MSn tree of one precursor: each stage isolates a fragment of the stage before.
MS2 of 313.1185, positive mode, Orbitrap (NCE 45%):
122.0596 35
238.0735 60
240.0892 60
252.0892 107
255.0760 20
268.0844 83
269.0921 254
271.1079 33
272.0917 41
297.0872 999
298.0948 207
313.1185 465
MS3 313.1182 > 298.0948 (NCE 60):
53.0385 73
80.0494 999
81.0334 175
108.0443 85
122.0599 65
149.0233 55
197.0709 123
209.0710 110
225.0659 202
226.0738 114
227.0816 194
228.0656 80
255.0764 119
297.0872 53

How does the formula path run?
C17H17N2O4+ -(CH3)-> C16H14N2O4+
1. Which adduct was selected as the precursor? [M+H]+
2. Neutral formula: C17H16N2O4
3. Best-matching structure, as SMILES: COc1ccc(-c2nc3ccc(NC(C)=O)cc3o2)cc1OC
